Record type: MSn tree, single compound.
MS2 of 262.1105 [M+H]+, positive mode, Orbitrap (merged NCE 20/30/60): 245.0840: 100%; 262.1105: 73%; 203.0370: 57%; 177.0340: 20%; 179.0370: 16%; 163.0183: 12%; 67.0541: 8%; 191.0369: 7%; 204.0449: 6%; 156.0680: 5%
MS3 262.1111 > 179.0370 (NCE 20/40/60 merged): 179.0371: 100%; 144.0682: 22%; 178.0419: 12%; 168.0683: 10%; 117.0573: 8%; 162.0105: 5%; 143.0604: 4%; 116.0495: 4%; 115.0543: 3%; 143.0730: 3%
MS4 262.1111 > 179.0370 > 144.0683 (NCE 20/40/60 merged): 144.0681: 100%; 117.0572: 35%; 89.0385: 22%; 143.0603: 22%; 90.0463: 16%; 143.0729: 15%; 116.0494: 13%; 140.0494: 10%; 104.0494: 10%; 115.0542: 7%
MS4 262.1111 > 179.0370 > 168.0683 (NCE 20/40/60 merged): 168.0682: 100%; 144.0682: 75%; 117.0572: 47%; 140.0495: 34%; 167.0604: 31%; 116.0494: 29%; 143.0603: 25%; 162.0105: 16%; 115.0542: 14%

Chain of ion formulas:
C14H17ClN3+ -(C5H9N)-> C9H8ClN2+ -(Cl)-> C9H8N2+
Q: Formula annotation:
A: C14H16ClN3
Q: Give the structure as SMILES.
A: c1cc(NCC(N)C2CC2)c2ccc(Cl)cc2n1
